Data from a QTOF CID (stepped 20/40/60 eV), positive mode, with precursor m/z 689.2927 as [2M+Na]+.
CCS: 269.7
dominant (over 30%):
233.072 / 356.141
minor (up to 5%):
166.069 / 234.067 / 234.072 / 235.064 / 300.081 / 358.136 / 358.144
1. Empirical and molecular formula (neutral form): C17H23N3O2S
2. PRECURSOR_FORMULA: C34H46N6NaO4S2+
3. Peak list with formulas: 356.141 C17H23N3NaO2S+; 233.072 C10H14N2NaOS+
4. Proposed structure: c1c(C(C)(C)C)noc1NC(=O)CN1CCCC1c1cccs1
5. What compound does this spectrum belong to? N-(3-tert-butyl-1,2-oxazol-5-yl)-2-[2-(thiophen-2-yl)pyrrolidin-1-yl]acetamide
